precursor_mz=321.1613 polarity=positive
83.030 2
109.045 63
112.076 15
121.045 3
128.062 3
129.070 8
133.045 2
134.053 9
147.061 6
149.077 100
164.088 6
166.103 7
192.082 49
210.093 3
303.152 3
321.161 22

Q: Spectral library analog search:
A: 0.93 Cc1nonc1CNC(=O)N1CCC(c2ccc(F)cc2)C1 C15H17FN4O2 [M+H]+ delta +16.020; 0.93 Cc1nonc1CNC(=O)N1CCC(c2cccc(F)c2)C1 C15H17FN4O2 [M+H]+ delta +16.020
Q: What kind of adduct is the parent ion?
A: [M+H]+
Q: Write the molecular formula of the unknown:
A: C17H21FN2O3
Q: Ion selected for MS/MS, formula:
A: C17H22FN2O3+
Q: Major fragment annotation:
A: 192.082 C11H11FNO+; 149.077 C10H10F+; 109.045 C7H6F+
Q: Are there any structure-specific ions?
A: 109.045 = fluorobenzyl
Q: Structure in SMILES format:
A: O=C(O)C1CCC(NC(=O)N2CCC(c3ccccc3F)C2)C1
Q: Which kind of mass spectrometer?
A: Bruker timsTOF Pro 2
Q: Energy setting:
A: 20/40/60 eV combined
Q: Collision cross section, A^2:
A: 177.9
